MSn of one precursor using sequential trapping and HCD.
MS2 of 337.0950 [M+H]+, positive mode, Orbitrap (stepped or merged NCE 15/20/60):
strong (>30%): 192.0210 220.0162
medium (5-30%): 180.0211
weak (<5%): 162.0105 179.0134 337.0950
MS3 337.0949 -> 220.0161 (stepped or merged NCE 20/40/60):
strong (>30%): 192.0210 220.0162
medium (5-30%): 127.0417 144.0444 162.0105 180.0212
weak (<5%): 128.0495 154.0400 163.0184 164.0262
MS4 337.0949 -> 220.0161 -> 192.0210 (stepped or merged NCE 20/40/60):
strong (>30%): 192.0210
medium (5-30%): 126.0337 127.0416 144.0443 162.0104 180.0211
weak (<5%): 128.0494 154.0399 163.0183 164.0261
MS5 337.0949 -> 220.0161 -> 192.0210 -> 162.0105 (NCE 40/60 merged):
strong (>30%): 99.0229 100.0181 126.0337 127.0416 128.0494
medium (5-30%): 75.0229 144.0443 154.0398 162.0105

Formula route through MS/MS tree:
C16H18ClN2O4+ -(C5H11NO2)-> C11H7ClNO2+ -(CO)-> C10H7ClNO+ -(CH2O)-> C9H5ClN+
Best-fit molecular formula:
C16H17ClN2O4
Give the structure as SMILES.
c1cc(OCC(=O)NCCCCC(=O)O)c2ncccc2c1Cl
